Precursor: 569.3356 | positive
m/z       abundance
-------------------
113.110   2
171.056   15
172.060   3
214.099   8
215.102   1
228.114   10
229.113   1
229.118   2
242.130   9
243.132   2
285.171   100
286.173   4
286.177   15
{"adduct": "[2M+H]+", "formula": "C16H20N4O", "precursor_ion": "C32H41N8O2+", "smiles": "CC1CN(C)CCN1C(=O)c1ccn(-c2ccccc2)n1", "instrument": "Bruker timsTOF Pro 2", "collision_energy": "40 eV", "ccs": "247.6"}
